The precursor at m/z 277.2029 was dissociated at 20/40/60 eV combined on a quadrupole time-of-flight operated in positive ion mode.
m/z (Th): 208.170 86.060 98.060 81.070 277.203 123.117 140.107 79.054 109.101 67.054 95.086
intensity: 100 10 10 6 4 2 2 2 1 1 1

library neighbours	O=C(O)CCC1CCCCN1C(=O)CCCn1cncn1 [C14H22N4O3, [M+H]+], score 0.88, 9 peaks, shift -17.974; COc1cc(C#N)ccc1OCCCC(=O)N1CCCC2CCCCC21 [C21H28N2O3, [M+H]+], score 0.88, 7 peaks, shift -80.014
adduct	[M+H]+
formula	C15H24N4O
name	rac-1-[(3aR,6aR)-3,3-dimethyl-octahydrocyclopenta[b]pyrrol-1-yl]-4-(1H-1,2,4-triazol-1-yl)butan-1-one
smiles	CC1(C)CN(C(=O)CCCn2cncn2)C2CCCC21
